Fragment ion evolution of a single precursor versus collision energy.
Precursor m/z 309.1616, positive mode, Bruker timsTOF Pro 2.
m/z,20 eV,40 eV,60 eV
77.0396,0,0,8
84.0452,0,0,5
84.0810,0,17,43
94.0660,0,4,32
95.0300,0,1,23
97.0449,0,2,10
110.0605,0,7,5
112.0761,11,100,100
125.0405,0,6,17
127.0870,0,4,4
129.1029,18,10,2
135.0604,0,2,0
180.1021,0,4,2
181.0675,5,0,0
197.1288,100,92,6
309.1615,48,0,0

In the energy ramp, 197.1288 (C10H17N2O2+) starts as the base peak and 112.0761 (C6H10NO+) ends as it.
ADDUCT: [M+H]+
FRAGMENTS: 197.1288 C10H17N2O2+; 129.1029 C6H13N2O+; 125.0405 C7H6FO+; 112.0761 C6H10NO+; 95.0300 C6H4F+; 84.0810 C5H10N+
FORMULA: C16H21FN2O3
SMILES: NC(=O)C1CCN(C(=O)CCCOc2ccc(F)cc2)CC1
